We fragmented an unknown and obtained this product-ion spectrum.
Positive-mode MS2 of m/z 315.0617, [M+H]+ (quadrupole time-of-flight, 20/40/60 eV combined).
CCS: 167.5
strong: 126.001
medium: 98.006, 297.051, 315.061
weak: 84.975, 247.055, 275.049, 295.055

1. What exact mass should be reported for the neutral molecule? 314.0537
2. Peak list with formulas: 297.051 C13H11F2N2O2S+, 295.055 C13H12FN2O3S+, 126.001 C5H4NOS+, 98.006 C4H4NS+
3. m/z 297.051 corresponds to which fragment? C13H11F2N2O2S+
4. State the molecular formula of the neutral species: C13H12F2N2O3S
5. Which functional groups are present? amide; methoxy; benzene ring; thiazole
6. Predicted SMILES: COc1ccc(NC(=O)c2csc(C)n2)cc1OC(F)F
7. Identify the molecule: N-[3-(difluoromethoxy)-4-methoxyphenyl]-2-methyl-1,3-thiazole-4-carboxamide
